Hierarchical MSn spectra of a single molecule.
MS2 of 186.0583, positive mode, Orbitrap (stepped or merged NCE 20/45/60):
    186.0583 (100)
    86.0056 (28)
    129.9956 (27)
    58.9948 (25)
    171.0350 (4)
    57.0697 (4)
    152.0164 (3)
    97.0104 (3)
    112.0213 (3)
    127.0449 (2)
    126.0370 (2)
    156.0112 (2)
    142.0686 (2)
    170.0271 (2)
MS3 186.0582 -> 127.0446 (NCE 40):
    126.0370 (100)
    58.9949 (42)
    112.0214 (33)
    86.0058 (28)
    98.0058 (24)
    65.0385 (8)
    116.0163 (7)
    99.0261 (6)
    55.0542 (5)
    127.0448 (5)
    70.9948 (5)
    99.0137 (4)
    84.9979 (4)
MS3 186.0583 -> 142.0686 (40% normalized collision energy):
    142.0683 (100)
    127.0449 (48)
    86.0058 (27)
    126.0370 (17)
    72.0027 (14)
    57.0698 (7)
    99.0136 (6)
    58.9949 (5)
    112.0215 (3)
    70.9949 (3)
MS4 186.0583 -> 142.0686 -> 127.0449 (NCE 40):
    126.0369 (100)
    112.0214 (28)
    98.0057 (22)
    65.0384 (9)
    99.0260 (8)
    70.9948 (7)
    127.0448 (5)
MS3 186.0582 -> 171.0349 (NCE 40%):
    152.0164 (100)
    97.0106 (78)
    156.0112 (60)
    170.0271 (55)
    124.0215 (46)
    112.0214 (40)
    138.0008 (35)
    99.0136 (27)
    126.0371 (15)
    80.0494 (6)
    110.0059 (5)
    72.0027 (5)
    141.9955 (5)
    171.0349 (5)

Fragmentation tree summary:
C8H12NO2S+ -(C2H3O2)-> C6H9NS+
C8H12NO2S+ -(CO2)-> C7H12NS+ -(CH3)-> C6H9NS+
C8H12NO2S+ -(CH3)-> C7H9NO2S+
1. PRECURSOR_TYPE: [M+H]+
2. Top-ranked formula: C8H11NO2S
3. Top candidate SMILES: CC(C)(C)c1ncsc1C(=O)O
